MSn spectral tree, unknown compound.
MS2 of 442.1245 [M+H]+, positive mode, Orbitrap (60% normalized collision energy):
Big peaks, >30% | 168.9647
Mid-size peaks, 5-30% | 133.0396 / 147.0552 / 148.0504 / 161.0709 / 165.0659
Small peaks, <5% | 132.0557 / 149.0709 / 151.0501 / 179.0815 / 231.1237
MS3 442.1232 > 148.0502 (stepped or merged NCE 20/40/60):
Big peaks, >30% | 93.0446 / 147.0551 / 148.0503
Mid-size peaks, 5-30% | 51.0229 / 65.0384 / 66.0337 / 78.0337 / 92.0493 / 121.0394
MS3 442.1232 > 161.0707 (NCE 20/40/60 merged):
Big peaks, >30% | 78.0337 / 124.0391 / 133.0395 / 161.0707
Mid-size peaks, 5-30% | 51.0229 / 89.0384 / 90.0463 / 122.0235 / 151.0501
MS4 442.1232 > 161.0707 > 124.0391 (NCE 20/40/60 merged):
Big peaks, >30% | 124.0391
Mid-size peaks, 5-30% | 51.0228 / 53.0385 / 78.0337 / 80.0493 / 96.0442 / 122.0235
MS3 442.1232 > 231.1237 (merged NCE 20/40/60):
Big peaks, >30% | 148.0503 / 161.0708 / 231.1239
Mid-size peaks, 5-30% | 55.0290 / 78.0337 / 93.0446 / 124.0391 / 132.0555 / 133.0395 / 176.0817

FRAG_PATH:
C21H25BrN5O+ -(C14H19BrN2)-> C7H6N3O+
C21H25BrN5O+ -(C9H10BrN)-> C12H15N4O+
formula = C21H24BrN5O
smiles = c1cc(CN2CCCN(c3ncccc3-c3nc(CC)no3)CC2)ccc1Br
name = 1-[(4-BROMOPHENYL)METHYL]-4-[3-(3-ETHYL-1,2,4-OXADIAZOL-5-YL)PYRIDIN-2-YL]-1,4-DIAZEPANE
